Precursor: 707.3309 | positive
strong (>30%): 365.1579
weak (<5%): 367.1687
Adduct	[2M+Na]+
Neutral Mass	342.1692
Formula	C18H22N4O3
Fragments	365.1579 C18H22N4NaO3+
Instrument	Bruker timsTOF Pro 2
Collision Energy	20 eV
Ccs	263.9
